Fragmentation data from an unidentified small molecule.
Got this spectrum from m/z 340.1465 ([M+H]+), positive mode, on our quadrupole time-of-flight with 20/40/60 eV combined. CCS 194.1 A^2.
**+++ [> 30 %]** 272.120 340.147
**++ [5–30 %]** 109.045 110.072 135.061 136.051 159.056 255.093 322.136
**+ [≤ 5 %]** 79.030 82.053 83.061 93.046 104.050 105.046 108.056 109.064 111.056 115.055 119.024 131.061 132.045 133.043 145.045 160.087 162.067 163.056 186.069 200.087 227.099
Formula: C19H18FN3O2
Smiles: O=C(Nc1ccc(NC(=O)C2CC2c2cccc(F)c2)cn1)C1CC1
Name: N-(6-cyclopropaneamidopyridin-3-yl)-2-(3-fluorophenyl)cyclopropane-1-carboxamide
